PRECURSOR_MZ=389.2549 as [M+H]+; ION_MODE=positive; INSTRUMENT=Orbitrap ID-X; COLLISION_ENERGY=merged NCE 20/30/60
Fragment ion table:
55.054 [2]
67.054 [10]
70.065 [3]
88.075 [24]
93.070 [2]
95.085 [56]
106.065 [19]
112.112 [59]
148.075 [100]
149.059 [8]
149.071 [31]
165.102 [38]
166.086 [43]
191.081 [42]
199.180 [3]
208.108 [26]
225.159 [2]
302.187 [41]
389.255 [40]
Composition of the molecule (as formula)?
C21H32N4O3
What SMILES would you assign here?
C1COCCN1C1(CNC(=O)NCc2cccc(NC(C)=O)c2)CCCCC1
Common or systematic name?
N-(3-{[({[1-(morpholin-4-yl)cyclohexyl]methyl}carbamoyl)amino]methyl}phenyl)acetamide
